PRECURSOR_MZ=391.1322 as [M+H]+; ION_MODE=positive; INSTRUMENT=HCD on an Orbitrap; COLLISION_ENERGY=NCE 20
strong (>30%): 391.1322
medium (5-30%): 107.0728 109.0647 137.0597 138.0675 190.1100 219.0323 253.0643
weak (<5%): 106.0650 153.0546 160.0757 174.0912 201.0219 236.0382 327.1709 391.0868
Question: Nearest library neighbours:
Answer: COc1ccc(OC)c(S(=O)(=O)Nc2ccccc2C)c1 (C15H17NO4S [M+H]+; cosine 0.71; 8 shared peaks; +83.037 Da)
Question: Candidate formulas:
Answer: C19H22N2O5S (0.0 ppm), C25H20F2S (-1.2 ppm), C16H26ClF3O3S (+1.5 ppm), C20H23FN2OS2 (+3.4 ppm), C17H27O6PS (-4.3 ppm); 79 CHNOPSFCl formulas within 5 ppm
Question: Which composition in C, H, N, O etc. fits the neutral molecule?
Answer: C19H22N2O5S
Question: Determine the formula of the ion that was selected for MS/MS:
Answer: C19H23N2O5S+
Question: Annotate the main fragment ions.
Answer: 253.0643 C11H13N2O3S+; 190.1100 C11H14N2O+; 138.0675 C8H10O2+; 137.0597 C8H9O2+; 109.0647 C7H9O+
Question: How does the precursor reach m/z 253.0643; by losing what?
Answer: C8H10O2
Question: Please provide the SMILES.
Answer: c1ccccc1N1CC(CNS(=O)(=O)c2cc(OC)ccc2OC)CC1=O
